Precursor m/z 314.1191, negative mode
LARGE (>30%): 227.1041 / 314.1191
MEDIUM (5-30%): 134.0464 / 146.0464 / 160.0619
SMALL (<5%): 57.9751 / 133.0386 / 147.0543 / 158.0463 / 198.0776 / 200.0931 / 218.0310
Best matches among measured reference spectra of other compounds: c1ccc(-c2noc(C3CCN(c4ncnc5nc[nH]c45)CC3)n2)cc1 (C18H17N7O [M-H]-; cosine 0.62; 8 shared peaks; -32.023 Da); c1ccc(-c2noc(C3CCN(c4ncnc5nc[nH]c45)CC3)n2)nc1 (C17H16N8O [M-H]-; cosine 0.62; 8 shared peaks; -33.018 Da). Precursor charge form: [M-H]-. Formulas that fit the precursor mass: C14H17N7S (-0.8 ppm), C13H27ClFNS2 (+2.0 ppm), C16H18ClN5 (+4.1 ppm), C11H23F2N3OS2 (+4.2 ppm); 23 CHNOPSFCl formulas within 5 ppm. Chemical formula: C14H17N7S. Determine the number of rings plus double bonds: 10. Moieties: piperidine, imidazole, pyrimidine. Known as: 6-[4-(5-ethyl-1,3,4-thiadiazol-2-yl)piperidin-1-yl]-9H-purine. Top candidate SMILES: c1(C2CCN(c3ncnc4nc[nH]c34)CC2)nnc(CC)s1. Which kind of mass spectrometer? Orbitrap ID-X. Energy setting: merged NCE 20/60.
